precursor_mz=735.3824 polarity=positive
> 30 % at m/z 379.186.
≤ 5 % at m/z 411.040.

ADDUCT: [2M+Na]+
FORMULA: C18H24N6O2
INSTRUMENT: Bruker timsTOF Pro 2
COLLISION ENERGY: 20 eV
CCS: 257.9
